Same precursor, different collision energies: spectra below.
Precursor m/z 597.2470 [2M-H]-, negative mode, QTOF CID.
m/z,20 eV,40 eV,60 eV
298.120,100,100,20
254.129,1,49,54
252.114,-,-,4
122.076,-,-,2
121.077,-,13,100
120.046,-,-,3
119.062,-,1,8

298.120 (C16H16N3O3-) rules the low-energy spectrum, and 121.077 (C7H9N2-) rules the high-energy one.
1. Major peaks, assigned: 298.120 C16H16N3O3-, 254.129 C15H16N3O-, 121.077 C7H9N2-
2. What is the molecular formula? C16H17N3O3
3. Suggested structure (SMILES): c1c(NC(=O)c2cnn3c2CCCC3)ccc(C)c1C(=O)O
